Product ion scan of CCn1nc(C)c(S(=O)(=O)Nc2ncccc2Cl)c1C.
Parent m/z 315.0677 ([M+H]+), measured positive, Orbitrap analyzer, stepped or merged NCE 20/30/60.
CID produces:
strong (>30%): 315.068 [C12H16ClN4O2S+] 187.054 [C7H11N2O2S+] 125.107 [C7H13N2+]
medium (5-30%): 249.090 124.099 [C7H12N2+] 123.092 [C7H11N2+] 111.092 [C6H11N2+] 109.076 [C6H9N2+] 97.076 [C5H9N2+] 95.060 [C5H7N2+] 70.065 67.054 42.034
weak (<5%): 141.021 65.038
